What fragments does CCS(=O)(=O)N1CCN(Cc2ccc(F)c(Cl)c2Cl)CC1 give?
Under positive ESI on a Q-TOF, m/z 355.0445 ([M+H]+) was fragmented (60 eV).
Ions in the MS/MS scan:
**HIGH [above 30% of base peak]** 176.968
**MID [5-30%]** 107.030	140.991	141.999
**LOW [below 5%]** 116.991	150.952
Collision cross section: 174.3
